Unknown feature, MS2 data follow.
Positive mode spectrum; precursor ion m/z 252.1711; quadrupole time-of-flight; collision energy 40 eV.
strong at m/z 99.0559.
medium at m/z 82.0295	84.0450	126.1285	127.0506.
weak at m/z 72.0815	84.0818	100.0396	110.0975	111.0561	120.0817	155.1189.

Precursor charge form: [M+H]+
What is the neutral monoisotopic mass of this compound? 251.1634
Assign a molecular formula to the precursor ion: C13H22N3O2+
Major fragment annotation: 127.0506 C5H7N2O2+; 126.1285 C8H16N+; 99.0559 C4H7N2O+; 84.0450 C4H6NO+; 82.0295 C4H4NO+
What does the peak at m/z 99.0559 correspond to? C4H7N2O+
Determine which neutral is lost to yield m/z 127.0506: C8H15N
Formula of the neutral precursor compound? C13H21N3O2
How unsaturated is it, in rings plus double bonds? 5
What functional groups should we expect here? amide, urea
Molecular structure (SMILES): NC(=O)NC1(C(=O)N(C2CCC2)C2CCC2)CC1
Which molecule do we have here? 1-(carbamoylamino)-N,N-dicyclobutylcyclopropane-1-carboxamide
